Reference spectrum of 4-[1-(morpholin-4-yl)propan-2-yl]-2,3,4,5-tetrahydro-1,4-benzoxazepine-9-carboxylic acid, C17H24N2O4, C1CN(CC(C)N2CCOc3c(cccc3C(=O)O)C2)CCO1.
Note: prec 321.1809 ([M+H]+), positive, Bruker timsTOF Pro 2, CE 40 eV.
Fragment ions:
MZ=84.0817|INT=11  MZ=128.1078|INT=100  MZ=133.0292|INT=11  MZ=135.0451|INT=5
MZ=147.0452|INT=5  MZ=159.0812|INT=2  MZ=161.0602|INT=3  MZ=173.0605|INT=7
MZ=216.1024|INT=9  MZ=234.1136|INT=25
